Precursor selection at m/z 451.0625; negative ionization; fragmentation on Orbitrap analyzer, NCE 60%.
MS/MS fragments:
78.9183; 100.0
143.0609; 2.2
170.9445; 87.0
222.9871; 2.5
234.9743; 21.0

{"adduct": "[M+HCOO]-", "formula": "C17H19BrN4O3", "smiles": "c1cc(OC(C)C(=O)Nc2cnn(CC(=O)NC3CC3)c2)ccc1Br"}
